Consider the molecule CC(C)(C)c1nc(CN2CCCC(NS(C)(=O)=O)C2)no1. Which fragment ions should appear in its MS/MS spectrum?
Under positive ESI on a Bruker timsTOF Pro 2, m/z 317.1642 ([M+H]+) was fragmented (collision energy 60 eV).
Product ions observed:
84.081 1.000 [C5H10N+]
111.092 0.775 [C6H11N2+]
96.081 0.374 [C6H10N+]
191.086 0.336 [C7H15N2O2S+]
83.073 0.329 [C5H9N+]
82.065 0.313 [C5H8N+]
108.012 0.186 [C2H6NO2S+]
70.066 0.136 [C4H8N+]
CCS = 175.5
